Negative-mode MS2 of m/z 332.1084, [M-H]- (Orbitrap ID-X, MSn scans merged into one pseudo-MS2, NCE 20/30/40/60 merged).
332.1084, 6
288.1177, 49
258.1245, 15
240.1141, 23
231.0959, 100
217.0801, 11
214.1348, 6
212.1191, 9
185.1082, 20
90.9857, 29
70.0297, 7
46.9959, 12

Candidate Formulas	C10H25Cl2N5OS (0.0 ppm), C16H19N3O3S (+2.9 ppm), C14H16FN7S (-4.6 ppm); 32 CHNOPSFCl formulas within 5 ppm
Formula	C16H19N3O3S
Precursor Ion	C16H18N3O3S-
Fragments	288.1177 C15H18N3OS-, 231.0959 C13H15N2S-, 185.1082 C12H13N2-
Smiles	CCC1CCc2nc(SCC(=O)NCC(=O)O)c(C#N)cc2C1
